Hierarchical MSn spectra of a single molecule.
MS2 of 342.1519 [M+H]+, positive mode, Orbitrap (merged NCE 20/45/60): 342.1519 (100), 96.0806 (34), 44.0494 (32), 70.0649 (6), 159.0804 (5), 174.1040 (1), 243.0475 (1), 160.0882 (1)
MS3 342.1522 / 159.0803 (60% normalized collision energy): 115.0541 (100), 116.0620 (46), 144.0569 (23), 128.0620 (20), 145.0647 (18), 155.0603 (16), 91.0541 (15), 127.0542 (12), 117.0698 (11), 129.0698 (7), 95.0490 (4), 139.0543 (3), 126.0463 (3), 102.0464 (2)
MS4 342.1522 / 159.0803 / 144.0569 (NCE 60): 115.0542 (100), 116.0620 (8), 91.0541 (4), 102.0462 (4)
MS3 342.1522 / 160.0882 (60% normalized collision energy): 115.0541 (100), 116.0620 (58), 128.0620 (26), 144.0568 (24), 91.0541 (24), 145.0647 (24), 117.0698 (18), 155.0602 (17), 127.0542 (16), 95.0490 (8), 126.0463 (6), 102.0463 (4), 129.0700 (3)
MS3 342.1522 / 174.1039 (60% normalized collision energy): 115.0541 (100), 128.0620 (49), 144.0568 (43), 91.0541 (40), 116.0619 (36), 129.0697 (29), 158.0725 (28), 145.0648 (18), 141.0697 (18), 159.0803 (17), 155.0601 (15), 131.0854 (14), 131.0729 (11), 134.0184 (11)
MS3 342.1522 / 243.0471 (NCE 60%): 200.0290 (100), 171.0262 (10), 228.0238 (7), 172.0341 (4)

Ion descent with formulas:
C20H24NO2S+, minus C9H13NOS gives C11H11O+, minus CH3 gives C10H8O+
C20H24NO2S+, minus C9H12NOS gives C11H12O+
C20H24NO2S+, minus C8H10NOS gives C12H14O+
C20H24NO2S+, minus C6H13N gives C14H11O2S+
FORMULA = C20H23NO2S
SMILES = COc1ccc2c(c1)C(C1CCN(C)CC1)Oc1ccccc1S2
